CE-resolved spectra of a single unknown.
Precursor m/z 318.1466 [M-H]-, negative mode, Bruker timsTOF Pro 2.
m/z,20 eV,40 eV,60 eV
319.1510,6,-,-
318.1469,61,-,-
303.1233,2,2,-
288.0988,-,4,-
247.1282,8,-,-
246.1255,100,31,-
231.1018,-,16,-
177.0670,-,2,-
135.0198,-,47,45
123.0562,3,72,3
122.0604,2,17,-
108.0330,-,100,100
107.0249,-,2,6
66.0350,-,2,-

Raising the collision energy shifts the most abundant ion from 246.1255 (C13H16N3O2-) to 108.0330 (C5H4N2O-).
Fragments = 246.1255 C13H16N3O2-; 135.0198 C6H3N2O2-; 123.0562 C6H7N2O-; 122.0604 C7H8NO-; 108.0330 C5H4N2O-
Formula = C16H21N3O4
Smiles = COCC(=O)N1C2CCC1C(C(=O)Nc1ccc(OC)nc1)C2
